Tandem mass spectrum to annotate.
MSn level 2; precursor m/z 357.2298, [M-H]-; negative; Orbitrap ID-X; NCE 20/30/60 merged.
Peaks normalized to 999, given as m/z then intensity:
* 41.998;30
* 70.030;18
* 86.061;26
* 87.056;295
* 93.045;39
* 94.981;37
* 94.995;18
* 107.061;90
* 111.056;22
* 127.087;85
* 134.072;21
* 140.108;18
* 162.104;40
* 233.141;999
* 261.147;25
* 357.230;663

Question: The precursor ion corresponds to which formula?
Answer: C20H29N4O2-
Question: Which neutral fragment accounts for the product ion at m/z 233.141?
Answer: C8H12O
Question: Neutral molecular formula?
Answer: C20H30N4O2
Question: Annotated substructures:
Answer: amide; pyridine; pyrrolidine
Question: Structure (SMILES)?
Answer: CC(NC(=O)CC1CCCCC1)C(=O)NC1CCN(c2ccccn2)C1
